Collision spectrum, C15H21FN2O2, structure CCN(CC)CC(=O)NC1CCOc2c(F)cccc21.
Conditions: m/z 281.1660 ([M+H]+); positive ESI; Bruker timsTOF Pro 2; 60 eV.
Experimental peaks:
- over 30%: 77.040, 103.055
- 5 to 30%: 86.097, 97.046, 123.061
- up to 5%: 95.030, 101.040, 102.047, 121.046, 131.050, 133.046, 151.056
